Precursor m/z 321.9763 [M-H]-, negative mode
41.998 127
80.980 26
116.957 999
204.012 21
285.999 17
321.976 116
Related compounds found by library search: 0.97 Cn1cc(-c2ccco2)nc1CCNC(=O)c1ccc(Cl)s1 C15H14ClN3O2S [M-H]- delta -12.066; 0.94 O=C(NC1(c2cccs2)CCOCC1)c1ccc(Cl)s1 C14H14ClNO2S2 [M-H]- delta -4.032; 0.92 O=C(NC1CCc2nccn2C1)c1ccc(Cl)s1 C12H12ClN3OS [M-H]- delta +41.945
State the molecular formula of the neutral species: C14H10ClNO2S2
Annotate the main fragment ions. 116.957 C4H2ClS-, 41.998 CNO-
Molecular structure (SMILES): O=C(NCc1ccc(-c2ccsc2)o1)c1ccc(Cl)s1
Instrument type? Orbitrap ID-X
CE: 20% (normalized)
